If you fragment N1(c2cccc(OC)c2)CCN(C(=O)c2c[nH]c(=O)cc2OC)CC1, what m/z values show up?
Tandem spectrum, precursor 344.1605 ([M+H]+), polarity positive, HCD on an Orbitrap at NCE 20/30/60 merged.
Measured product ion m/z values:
109.0394 | 15 = C5H5N2O+
121.0645 | 11 = C8H9O+
150.0913 | 30 = C9H12NO+
152.0340 | 100 = C7H6NO3+
166.0608 | 8
191.1064 | 33
193.1334 | 81 = C11H17N2O+
206.0923 | 44 = C10H12N3O2+
246.1056 | 10
